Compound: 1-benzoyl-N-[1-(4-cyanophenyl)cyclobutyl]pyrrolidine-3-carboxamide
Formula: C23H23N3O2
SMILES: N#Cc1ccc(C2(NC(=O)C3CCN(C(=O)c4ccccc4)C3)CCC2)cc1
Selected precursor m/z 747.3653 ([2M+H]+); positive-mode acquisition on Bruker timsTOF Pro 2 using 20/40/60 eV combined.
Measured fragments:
mz,intensity
374.1868,100
219.1136,39
105.0338,21
156.0814,12
202.0874,6
97.0763,2
